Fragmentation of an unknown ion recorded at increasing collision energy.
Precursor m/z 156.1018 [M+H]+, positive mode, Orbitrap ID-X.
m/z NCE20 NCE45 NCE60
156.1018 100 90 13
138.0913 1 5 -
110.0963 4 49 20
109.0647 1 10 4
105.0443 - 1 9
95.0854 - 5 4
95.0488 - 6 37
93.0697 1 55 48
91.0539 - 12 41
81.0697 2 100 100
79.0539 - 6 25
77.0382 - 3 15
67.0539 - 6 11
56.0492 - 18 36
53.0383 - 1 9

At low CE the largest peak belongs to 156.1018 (C8H14NO2+); by high CE, 81.0697 (C6H9+) is largest.
Which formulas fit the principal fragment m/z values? 110.0963 C7H12N+; 109.0647 C7H9O+; 95.0488 C6H7O+; 93.0697 C7H9+; 91.0539 C7H7+; 81.0697 C6H9+; 79.0539 C6H7+; 77.0382 C6H5+
Which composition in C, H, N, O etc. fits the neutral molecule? C8H13NO2
Chemical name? 2-azabicyclo[2.2.2]octane-4-carboxylic acid
Proposed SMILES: O=C(O)C12CCC(CC1)NC2
